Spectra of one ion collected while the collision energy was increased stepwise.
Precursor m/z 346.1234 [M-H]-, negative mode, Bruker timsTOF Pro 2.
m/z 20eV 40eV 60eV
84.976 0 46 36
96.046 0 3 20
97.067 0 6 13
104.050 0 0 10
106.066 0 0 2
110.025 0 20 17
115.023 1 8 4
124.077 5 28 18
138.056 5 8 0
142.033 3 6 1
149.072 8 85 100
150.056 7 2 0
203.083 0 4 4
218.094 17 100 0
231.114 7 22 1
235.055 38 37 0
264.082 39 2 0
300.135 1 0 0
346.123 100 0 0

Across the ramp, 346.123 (C17H20N3O3S-) is the base peak at the low end and 149.072 (C8H9N2O-) at the high end.
Fragments: 264.082 C12H14N3O2S-; 235.055 C11H11N2O2S-; 231.114 C13H15N2O2-; 218.094 C11H12N3O2-; 149.072 C8H9N2O-; 124.077 C7H10NO-; 104.050 C7H6N-; 97.067 C6H9O-
Formula: C17H21N3O3S
Smiles: C(C(N)=O)c1ccc(NC(=O)C2CSCN2C(=O)C2CCC2)cc1
Name: N-[4-(carbamoylmethyl)phenyl]-3-cyclobutanecarbonyl-1,3-thiazolidine-4-carboxamide
